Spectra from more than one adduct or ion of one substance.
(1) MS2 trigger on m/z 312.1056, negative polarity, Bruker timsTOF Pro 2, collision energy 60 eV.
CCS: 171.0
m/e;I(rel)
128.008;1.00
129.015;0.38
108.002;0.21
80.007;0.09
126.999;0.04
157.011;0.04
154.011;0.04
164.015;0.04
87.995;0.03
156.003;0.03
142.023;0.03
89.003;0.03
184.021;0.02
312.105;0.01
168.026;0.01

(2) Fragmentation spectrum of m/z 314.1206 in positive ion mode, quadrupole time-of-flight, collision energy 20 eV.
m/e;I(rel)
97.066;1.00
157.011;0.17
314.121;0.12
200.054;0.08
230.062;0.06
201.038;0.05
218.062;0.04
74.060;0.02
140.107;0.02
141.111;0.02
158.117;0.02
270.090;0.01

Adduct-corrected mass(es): 313.1129 from 312.1056 as [M-H]-; 313.1133 from 314.1206 as [M+H]+.
1. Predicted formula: C15H17F2NO4
2. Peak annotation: from the [M+H]+ precursor, 230.062 C13H9FNO2+, 218.062 C12H9FNO2+, 200.054 C9H8F2NO2+, 157.011 C7H3F2O2+, 97.066 C6H9O+
3. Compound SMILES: CC1OCCC12CN(C(=O)c1ccc(O)c(F)c1F)CCO2
